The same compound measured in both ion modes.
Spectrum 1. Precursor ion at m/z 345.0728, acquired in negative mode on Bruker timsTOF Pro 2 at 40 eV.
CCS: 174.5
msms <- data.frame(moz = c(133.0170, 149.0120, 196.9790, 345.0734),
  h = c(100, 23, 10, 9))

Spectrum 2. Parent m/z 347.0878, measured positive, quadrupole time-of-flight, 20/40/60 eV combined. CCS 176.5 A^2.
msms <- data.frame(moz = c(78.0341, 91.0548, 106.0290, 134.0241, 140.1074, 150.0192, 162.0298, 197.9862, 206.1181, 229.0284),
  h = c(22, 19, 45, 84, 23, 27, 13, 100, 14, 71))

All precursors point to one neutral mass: 346.0801 from 345.0728 as [M-H]-; 346.0805 from 347.0878 as [M+H]+.
FORMULA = C14H16F2N2O4S
FRAGMENTS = from the [M-H]- precursor, 133.0170 C7H3NO2-
SMILES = CN(C1CCC(F)(F)CC1)S(=O)(=O)c1ccc2[nH]c(=O)oc2c1
NAME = N-(4,4-difluorocyclohexyl)-N-methyl-2-oxo-2,3-dihydro-1,3-benzoxazole-6-sulfonamide
